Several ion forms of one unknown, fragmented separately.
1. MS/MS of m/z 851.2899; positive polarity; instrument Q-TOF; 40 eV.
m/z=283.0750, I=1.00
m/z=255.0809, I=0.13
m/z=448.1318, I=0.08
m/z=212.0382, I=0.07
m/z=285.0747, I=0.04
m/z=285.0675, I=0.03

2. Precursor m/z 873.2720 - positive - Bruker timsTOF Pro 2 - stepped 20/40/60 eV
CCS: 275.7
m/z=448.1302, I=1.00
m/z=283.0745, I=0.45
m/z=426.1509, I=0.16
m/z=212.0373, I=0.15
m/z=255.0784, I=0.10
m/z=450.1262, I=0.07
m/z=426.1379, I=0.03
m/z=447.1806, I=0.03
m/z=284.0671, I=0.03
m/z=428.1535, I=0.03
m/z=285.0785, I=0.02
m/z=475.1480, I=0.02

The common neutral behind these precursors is 425.1413 from 851.2899 as [2M+H]+; 425.1414 from 873.2720 as [2M+Na]+.
Q: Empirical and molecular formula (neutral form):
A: C22H23N3O4S
Q: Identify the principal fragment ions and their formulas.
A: from the [2M+Na]+ precursor, 448.1302 C22H23N3NaO4S+; 283.0745 C12H15N2O4S+; 212.0373 C9H10NO3S+
Q: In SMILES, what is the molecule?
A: CN(CC(=O)Nc1cccc2ccccc12)C(=O)c1cccc(S(=O)(=O)N(C)C)c1
Q: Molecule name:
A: 2-{1-[3-(dimethylsulfamoyl)phenyl]-N-methylformamido}-N-(naphthalen-1-yl)acetamide
